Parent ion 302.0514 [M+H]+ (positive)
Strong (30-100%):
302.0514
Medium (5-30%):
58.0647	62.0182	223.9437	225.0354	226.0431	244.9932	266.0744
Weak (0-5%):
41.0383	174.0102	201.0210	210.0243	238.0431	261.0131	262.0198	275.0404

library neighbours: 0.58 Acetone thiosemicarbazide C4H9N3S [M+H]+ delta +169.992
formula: C15H12ClN3S
smiles: Clc1ccccc1-c1csc2ncnc(NC3CC3)c12
instrument: Orbitrap ID-X
collision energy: NCE 20/45/60 merged
